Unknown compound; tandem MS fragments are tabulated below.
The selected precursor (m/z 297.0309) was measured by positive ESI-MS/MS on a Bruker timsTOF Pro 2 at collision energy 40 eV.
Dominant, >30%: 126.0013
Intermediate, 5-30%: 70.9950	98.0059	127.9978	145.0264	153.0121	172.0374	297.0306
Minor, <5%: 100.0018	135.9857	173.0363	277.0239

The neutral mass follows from [M+H]+ as 297.0309 - 1.0073 = 296.0236 Da.
There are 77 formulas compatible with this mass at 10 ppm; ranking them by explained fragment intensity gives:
C13H7F3N2OS +1.7 ppm, 100%
C12H6F2N2O5 -2.9 ppm, 100%
C10H5F5N2O3 +5.4 ppm, 100%
Both C13H7F3N2OS and C12H6F2N2O5 account for the product ions equally. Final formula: C13H7F3N2OS (+1.7 ppm, RDBE 10).
Product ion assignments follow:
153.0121 C6H5N2OS+, loss of C7H3F3
145.0264 C7H4F3+, loss of C6H4N2OS
Bond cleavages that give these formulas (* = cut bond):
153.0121 *Oc1ncnc2ccsc12
145.0264 *c1cccc(C(F)(F)F)c1
We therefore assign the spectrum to FC(F)(F)c1cccc(Oc2ncnc3ccsc23)c1, a compound of formula C13H7F3N2OS.
